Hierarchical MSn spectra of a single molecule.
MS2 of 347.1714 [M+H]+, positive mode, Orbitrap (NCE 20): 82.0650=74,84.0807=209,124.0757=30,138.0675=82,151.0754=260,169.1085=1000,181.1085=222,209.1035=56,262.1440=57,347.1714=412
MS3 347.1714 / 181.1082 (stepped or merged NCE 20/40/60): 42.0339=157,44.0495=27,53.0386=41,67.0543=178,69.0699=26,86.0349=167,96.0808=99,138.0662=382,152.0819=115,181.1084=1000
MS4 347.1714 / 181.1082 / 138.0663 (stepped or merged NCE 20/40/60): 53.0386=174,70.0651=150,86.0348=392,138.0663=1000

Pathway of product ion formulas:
C17H23N4O4+, minus C9H10O3 gives C8H13N4O+, minus C2H5N gives C6H8N3O+
Molecular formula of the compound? C17H22N4O4. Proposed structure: CCOc1ccc(OCC(=O)N2CCC(n3cn[nH]c3=O)CC2)cc1.
